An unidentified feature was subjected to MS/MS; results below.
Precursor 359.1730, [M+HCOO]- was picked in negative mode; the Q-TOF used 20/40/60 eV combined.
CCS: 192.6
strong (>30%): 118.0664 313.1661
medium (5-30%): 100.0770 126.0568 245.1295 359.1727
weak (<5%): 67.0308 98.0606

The [M+HCOO]- assignment implies a neutral mass of 359.1730 - 44.9982 = 314.1748 Da.
Got 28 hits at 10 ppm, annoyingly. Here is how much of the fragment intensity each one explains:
C10H22N10S -0.5 ppm, 100%
C17H22N4O2 +1.7 ppm, 100%
C12H23ClN8 +4.4 ppm, 100%
C15H21F3N4 +9.4 ppm, 100%
C12H20F2N8 -9.9 ppm, 100%
Both C17H22N4O2 and C10H22N10S account for the product ions equally. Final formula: C17H22N4O2 (+1.7 ppm, RDBE 9).
Interpreting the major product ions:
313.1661 C17H21N4O2-, loss of formic acid from the adduct (CH2O2)
245.1295 C14H17N2O2-, loss of C4H6N2O2
126.0568 C6H8NO2-, loss of C12H15N3O2
118.0664 C8H8N-, loss of C10H15N3O4
100.0770 C5H10NO-, loss of C13H13N3O3
98.0606 C5H8NO-, loss of C13H15N3O3
67.0308 C3H3N2-, loss of C15H20N2O4
We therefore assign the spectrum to O=C(NCc1ccc(Cn2cccn2)cc1)NCC1(O)CCC1, a compound of formula C17H22N4O2.
